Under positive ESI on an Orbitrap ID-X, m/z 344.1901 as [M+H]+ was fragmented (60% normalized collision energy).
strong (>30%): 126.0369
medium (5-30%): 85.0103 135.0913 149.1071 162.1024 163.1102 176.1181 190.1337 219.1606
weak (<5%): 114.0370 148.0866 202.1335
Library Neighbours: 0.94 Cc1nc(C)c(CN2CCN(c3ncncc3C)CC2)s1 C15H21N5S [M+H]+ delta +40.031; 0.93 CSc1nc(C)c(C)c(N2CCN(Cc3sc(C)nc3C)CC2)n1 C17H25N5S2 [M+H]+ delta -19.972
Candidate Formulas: C18H25N5S (-0.7 ppm), C19H31Cl2N (-1.5 ppm), C13H28F2N3O3P (-2.4 ppm), C14H28ClF2N3O2 (-2.9 ppm); 18 CHNOPSFCl formulas within 5 ppm
Formula: C18H25N5S
Precursor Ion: C18H26N5S+
Fragments: 190.1337 C11H16N3+, 176.1181 C10H14N3+, 126.0369 C6H8NS+
Smiles: Cc1nc(C)c(CN2CCN(c3ncnc4c3CCCC4)CC2)s1
